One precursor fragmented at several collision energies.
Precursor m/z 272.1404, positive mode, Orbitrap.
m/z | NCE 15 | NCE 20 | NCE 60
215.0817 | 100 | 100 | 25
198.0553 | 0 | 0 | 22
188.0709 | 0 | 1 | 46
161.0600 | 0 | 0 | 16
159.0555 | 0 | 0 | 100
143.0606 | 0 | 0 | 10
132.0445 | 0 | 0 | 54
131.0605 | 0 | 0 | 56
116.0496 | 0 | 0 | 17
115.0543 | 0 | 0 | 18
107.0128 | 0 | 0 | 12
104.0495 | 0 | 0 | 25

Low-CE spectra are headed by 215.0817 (C12H11N2O2+); high-CE spectra are headed by 159.0555 (C9H7N2O+).
1. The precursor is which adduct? [M+H]+
2. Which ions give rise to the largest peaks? 215.0817 C12H11N2O2+, 198.0553 C12H8NO2+, 159.0555 C9H7N2O+, 143.0606 C9H7N2+, 131.0605 C8H7N2+, 107.0128 C6H3O2+
3. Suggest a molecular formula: C15H17N3O2
4. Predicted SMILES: c1cc2c(cc1-c1[nH]ncc1CNC1CC1)OCCO2
